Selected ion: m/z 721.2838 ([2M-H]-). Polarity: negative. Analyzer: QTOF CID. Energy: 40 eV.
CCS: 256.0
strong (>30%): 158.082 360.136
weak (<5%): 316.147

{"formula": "C18H20FN3O4", "groups": "carboxylic acid; amide; benzene ring; pyrazole; aryl fluoride", "smiles": "O=C(O)CN(C(=O)Cc1ccn(-c2ccc(F)cc2)n1)C1CCOCC1", "name": "2-{2-[1-(4-fluorophenyl)-1H-pyrazol-3-yl]-N-(oxan-4-yl)acetamido}acetic acid"}
